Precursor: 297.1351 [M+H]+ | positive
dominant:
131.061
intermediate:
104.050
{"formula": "C16H16N4O2", "smiles": "c12noc(C(=O)NCc3ccc4cc[nH]c4n3)c1CCCC2", "instrument": "Bruker timsTOF Pro 2", "collision_energy": "40 eV", "ccs": "174.2"}
